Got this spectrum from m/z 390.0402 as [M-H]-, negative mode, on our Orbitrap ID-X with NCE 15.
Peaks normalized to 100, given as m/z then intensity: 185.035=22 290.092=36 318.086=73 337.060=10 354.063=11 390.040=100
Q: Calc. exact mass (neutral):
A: 391.0490
Q: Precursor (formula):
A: C18H14Cl2N3O3-
Q: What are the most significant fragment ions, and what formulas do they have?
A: 354.063 C18H13ClN3O3-; 337.060 C18H12ClN3O2-; 318.086 C18H12N3O3-; 290.092 C17H12N3O2-
Q: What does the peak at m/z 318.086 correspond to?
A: C18H12N3O3-
Q: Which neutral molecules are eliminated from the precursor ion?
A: ClH (hydrogen chloride) to 354.063
Q: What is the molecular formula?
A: C18H15Cl2N3O3
Q: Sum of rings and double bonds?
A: 12
Q: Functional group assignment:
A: amide, aniline nitrogen, benzene ring, aryl chloride
Q: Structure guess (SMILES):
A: C(=O)(NO)c1ccccc1Nc1c(Cl)cc(-c2c(C)noc2C)cc1Cl
